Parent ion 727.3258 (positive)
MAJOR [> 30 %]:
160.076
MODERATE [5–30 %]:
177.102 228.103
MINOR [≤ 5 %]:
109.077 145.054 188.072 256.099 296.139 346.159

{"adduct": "[2M+H]+", "formula": "C21H21N3O3", "smiles": "COc1ccc2[nH]cc(CC(=O)Nc3cccc(NC(=O)C4CC4)c3)c2c1", "name": "N-{3-[2-(5-methoxy-1H-indol-3-yl)acetamido]phenyl}cyclopropanecarboxamide", "instrument": "Bruker timsTOF Pro 2", "collision_energy": "60 eV", "ccs": "256.7"}
